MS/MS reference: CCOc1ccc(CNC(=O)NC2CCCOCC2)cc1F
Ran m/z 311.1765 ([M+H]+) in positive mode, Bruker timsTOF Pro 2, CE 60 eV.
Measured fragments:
125.0401 999 C7H6FO+
105.0343 185
81.0709 226 C6H9+
79.0549 120
77.0394 304
Ion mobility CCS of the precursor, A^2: 174.1
